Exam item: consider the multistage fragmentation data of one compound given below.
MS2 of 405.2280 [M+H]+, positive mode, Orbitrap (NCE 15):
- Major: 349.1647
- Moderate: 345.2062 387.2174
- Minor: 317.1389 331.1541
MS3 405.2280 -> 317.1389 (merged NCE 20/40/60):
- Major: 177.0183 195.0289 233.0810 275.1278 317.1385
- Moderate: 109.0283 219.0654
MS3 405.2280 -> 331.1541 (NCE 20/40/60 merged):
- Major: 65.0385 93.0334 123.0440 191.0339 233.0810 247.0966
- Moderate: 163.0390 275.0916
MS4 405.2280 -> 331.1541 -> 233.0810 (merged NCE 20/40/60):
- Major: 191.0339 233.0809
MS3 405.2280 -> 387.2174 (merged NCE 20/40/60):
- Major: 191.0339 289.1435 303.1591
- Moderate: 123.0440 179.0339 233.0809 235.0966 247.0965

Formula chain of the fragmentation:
C23H33O6+ -(C5H12O)-> C18H21O5+
C23H33O6+ -(C4H10O)-> C19H23O5+ -(C6H10O)-> C13H13O4+
C23H33O6+ -(H2O)-> C23H31O5+
Best-fit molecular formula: C23H32O6. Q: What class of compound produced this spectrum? Organoheterocyclic compounds > Benzopyrans > 1-benzopyrans. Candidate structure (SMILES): CCCC(CC(=O)O)c1c(OC)c(CC=C(C)C)c(O)c2c1OC(C)C(C)C2=O.
